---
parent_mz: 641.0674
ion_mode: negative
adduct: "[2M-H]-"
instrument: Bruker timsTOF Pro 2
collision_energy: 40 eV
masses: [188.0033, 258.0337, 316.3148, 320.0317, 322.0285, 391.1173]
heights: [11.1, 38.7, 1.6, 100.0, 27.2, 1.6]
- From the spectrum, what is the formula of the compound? C13H11ClF3NO3
- Which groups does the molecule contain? carboxylic acid, amide, benzene ring, pyrrolidine, trifluoromethyl, aryl chloride
- Structure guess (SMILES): O=C(O)C1CCCN1C(=O)c1cc(Cl)cc(C(F)(F)F)c1
